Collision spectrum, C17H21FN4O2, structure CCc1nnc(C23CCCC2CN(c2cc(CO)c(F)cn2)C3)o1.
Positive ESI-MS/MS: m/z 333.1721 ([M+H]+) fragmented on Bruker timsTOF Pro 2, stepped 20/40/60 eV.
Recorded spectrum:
[77.0396,3]
[79.0551,3]
[81.0707,7] C6H9+
[91.0548,2]
[108.0816,2]
[109.0653,4]
[125.0717,2]
[126.0354,6] C6H5FNO+
[143.0625,3] C6H8FN2O+
[155.0621,15] C7H8FN2O+
[169.0777,7] C8H10FN2O+
[179.1185,17]
[193.0781,2] C10H10FN2O+
[217.1141,5] C13H14FN2+
[233.1084,3] C13H14FN2O+
[235.1248,7] C13H16FN2O+
[260.1201,3]
[315.1621,2] C17H20FN4O+
[333.1725,100] C17H22FN4O2+
Ion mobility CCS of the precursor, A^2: 178.4
